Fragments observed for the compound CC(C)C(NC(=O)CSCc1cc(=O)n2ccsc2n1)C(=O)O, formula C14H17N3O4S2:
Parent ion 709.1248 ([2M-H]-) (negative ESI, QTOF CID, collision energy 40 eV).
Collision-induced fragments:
dominant [30-100%]: m/z 276.081, 144.049
intermediate [5-30%]: m/z 158.082, 188.039, 116.071, 165.013, 205.008
minor [0-5%]: m/z 236.980, 179.029, 233.076
